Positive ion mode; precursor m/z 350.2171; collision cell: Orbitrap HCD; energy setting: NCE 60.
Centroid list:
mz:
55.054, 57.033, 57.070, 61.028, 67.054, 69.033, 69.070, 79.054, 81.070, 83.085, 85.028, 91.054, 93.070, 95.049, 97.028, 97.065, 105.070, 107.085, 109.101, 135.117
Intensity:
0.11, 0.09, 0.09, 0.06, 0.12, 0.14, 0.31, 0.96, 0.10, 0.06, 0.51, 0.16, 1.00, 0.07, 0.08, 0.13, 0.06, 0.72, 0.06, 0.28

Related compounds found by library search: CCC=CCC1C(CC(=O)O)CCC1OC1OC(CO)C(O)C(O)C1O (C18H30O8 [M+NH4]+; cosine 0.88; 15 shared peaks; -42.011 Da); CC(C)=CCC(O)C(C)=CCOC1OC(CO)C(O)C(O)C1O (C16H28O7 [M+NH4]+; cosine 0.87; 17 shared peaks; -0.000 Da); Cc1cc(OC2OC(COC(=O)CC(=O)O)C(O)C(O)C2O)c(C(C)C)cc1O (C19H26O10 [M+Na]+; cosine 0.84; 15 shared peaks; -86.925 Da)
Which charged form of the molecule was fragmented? [M+NH4]+
Formula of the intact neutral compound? C16H28O7
Q: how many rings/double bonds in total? 3
Class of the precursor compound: Prenol lipids / Terpene glycosides
Substructure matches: alcohol, glycoside
Annotated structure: CC(C)C1(OC2OC(CO)C(O)C(O)C2O)CC=C(CO)CC1
